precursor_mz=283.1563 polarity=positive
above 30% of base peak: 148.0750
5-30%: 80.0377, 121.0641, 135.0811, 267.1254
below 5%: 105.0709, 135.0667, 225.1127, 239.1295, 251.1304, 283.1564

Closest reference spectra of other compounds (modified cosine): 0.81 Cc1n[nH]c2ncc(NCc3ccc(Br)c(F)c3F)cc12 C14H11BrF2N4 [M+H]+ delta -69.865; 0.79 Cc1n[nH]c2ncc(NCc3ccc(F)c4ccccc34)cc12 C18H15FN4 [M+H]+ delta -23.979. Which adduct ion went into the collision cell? [M+H]+. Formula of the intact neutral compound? C16H18N4O. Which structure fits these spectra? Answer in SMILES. COc1cc(CNc2ccc3nc(C)nn3c2)ccc1C. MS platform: Bruker timsTOF Pro 2. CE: 40 eV.
